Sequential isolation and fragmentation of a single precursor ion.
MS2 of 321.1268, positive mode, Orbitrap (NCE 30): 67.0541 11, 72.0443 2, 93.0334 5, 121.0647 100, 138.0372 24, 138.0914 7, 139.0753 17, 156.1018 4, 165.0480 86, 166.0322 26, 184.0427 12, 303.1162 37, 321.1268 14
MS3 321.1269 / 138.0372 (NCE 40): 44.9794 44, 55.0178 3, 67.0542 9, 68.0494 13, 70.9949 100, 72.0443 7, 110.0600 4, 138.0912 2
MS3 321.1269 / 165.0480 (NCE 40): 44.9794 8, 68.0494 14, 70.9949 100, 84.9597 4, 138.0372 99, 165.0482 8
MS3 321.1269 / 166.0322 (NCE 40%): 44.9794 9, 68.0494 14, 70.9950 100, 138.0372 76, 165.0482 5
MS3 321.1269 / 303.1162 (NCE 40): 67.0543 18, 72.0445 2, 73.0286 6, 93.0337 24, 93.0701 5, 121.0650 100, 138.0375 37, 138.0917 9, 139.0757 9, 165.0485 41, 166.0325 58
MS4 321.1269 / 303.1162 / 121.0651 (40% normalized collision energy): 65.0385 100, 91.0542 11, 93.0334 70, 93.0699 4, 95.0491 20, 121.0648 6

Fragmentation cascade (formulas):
C16H21N2O3S+, minus C9H13NO3 gives C7H8NS+
C16H21N2O3S+, minus C8H12O3 gives C8H9N2S+
C16H21N2O3S+, minus C8H13NO2 gives C8H8NOS+
C16H21N2O3S+, minus H2O gives C16H19N2O2S+, minus C8H10N2OS gives C8H9O+
- Precursor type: [M+H]+
- Based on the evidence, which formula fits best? C16H20N2O3S
- Identify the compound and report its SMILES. O=C(Cc1csc(C2CC2)n1)NC1C2CCC(C2)C1C(=O)O
